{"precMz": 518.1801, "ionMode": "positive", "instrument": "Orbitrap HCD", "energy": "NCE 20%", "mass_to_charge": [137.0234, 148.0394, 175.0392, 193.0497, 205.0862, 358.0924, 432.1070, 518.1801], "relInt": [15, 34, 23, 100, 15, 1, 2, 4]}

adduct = [M+H]+
neutral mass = 517.1737
precursor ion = C29H28NO8+
fragments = 205.0862 C12H13O3+, 193.0497 C10H9O4+, 175.0392 C10H7O3+, 148.0394 C8H6NO2+, 137.0234 C7H5O3+
formula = C29H27NO8
rdbe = 17
class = Benzophenones
groups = carboxylic acid; ketone; phenol; benzene ring
smiles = O=C(O)CCc1cc(C(=O)c2ccc(OC3CCCC3)cc2O)ccc1OCc1ccc2c(=O)[nH]oc2c1
